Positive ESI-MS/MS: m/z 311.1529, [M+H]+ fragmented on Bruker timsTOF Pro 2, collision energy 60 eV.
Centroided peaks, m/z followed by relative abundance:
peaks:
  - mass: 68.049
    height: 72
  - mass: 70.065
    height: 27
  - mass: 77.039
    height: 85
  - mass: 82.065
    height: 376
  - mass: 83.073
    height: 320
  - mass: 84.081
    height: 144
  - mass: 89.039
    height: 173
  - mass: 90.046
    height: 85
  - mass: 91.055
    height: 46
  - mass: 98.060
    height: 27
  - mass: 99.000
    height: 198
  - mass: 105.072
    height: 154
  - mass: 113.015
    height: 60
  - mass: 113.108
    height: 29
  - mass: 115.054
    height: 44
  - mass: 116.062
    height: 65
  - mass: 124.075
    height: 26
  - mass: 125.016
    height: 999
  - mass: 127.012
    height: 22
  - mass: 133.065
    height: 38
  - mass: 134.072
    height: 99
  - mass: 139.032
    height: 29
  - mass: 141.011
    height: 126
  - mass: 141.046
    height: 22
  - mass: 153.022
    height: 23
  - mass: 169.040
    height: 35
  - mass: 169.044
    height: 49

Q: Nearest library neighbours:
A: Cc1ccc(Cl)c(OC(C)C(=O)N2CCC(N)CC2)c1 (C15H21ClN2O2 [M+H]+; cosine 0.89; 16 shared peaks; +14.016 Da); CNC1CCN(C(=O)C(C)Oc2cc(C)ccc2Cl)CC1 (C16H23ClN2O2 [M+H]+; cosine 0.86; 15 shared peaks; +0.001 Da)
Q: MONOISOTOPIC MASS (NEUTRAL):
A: 310.1448
Q: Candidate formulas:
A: C13H24ClFN2O3 (-1.0 ppm), C16H23ClN2O2 (+2.6 ppm), C11H21ClF2N6 (-9.0 ppm); 30 CHNOPSFCl formulas within 10 ppm
Q: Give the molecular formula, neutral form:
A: C16H23ClN2O2
Q: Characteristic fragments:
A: 125.016 = chlorobenzyl; 84.081 = tetrahydropyridinium (piperidine type); 77.039 = phenyl
Q: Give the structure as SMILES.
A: CNC1CCN(C(=O)C(C)Oc2ccc(Cl)cc2C)CC1
